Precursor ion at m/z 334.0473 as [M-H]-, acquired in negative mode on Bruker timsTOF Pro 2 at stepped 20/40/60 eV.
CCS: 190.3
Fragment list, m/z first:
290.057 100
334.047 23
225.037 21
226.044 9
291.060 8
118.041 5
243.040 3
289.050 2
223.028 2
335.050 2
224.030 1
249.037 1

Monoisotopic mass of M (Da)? 335.0540
Can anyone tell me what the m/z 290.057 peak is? C14H10F2N3S-
Neutral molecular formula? C15H11F2N3O2S
Unsaturation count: 11
Structure, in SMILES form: O=C(O)c1ccc2nc(C=Cc3cnn(CC(F)F)c3)sc2c1
